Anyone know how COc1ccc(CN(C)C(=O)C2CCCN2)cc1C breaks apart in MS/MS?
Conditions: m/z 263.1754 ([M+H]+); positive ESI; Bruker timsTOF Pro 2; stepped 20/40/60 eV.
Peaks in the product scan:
"mz","I","Annotation"
"91.055","19","C7H7+"
"105.070","3","C8H9+"
"119.050","3","C8H7O+"
"120.057","6","C8H8O+"
"135.081","100","C9H11O+"
CCS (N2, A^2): 168.0
